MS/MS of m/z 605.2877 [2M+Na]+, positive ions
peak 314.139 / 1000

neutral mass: 291.1484
formula: C17H17N5
instrument: Bruker timsTOF Pro 2
collision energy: 20/40/60 eV combined
ccs: 225.7
